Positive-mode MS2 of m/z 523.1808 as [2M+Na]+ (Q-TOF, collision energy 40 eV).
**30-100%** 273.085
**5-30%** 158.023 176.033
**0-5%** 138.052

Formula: C12H14N2O4
Precursor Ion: C24H28N4NaO8+
Fragments: 273.085 C12H14N2NaO4+, 158.023 C9H4NO2+
Smiles: c1cccn(CC(=O)N2CCCC2C(=O)O)c1=O
